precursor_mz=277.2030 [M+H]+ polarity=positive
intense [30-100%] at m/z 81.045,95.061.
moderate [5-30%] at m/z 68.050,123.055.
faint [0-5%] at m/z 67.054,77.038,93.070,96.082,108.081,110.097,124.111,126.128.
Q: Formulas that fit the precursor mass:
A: C12H25FN4O2 (-1.6 ppm), C15H24N4O (+2.6 ppm), C15H32S2 (+4.3 ppm), C14H28O5 (+7.4 ppm); 8 CHNOPSFCl formulas within 10 ppm
Q: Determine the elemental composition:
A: C15H24N4O
Q: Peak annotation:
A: 124.111 C8H14N+, 123.055 C6H7N2O+, 95.061 C5H7N2+, 81.045 C4H5N2+, 68.050 C4H6N+
Q: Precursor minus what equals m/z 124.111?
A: C7H11N3O
Q: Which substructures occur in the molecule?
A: amide; tertiary amine; piperidine; pyrrolidine; imidazole
Q: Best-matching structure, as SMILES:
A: CN1CCCC2(CCN(C(=O)CCc3c[nH]cn3)C2)C1
Q: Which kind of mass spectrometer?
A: Bruker timsTOF Pro 2
Q: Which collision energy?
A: 60 eV
Q: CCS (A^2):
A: 171.6
